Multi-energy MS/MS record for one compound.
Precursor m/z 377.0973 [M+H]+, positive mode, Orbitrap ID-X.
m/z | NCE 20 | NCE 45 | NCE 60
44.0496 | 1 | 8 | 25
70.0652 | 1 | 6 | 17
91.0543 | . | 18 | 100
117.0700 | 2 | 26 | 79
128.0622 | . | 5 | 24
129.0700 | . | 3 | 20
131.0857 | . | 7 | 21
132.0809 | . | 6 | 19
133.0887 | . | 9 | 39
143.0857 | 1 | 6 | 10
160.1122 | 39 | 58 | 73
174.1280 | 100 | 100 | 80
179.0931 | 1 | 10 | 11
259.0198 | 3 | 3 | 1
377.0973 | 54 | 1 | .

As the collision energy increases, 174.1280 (C12H16N+) gives way to 91.0543 (C7H7+) as the dominant ion.
FORMULA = C17H21BrN4O
CLASS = Piperidines / Phenylpiperidines
SMILES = CN1CC(Nc2cnn(C)c(=O)c2Br)CC(c2ccccc2)C1
